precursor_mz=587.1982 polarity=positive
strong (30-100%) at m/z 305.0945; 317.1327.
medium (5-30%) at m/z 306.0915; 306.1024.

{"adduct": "[2M+Na]+", "neutral_mass": "282.1038", "formula": "C13H18N2O3S", "instrument": "Bruker timsTOF Pro 2", "collision_energy": "40 eV", "ccs": "235.2"}
